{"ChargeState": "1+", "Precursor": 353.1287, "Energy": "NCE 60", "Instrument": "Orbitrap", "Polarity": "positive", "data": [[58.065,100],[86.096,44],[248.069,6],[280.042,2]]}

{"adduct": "[M+H]+", "formula": "C18H19F3N2S", "name": "triflupromazine", "smiles": "CN(C)CCCN1c2ccccc2Sc2ccc(C(F)(F)F)cc21"}
